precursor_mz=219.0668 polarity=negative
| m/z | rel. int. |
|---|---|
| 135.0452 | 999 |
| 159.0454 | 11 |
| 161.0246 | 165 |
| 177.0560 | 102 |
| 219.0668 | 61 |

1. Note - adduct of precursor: [M-H]-
2. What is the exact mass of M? 220.0736
3. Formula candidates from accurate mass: C12H12O4 (+2.4 ppm), C10H14F2OS (+3.3 ppm), C13H8N4 (-3.7 ppm); 4 CHNOPSFCl formulas within 5 ppm
4. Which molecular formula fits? C12H12O4
5. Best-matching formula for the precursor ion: C12H11O4-
6. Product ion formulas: 177.0560 C10H9O3-; 135.0452 C8H7O2-
7. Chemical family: Phenols
8. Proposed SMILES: CC(=O)C=C(O)C=Cc1ccc(O)c(O)c1
9. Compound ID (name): hispolon
10. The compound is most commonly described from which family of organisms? Hymenochaetaceae
11. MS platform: Orbitrap ID-X
12. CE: NCE 30%
